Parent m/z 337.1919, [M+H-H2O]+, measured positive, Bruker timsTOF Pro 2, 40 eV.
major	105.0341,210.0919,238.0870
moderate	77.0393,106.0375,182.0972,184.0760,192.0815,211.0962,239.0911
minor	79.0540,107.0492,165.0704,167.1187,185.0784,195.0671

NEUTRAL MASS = 354.1943
PRECURSOR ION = C21H25N2O2+
FRAGMENTS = 238.0870 C15H12NO2+; 210.0919 C14H12NO+; 105.0341 C7H5O+
DIAGNOSTIC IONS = 105.0341 = benzoyl, 77.0393 = phenyl
FORMULA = C21H26N2O3
RDBE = 10
GROUPS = amide, alcohol, benzene ring
SMILES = CC(C)(O)CN(CC)C(=O)c1ccc(C)c(NC(=O)c2ccccc2)c1
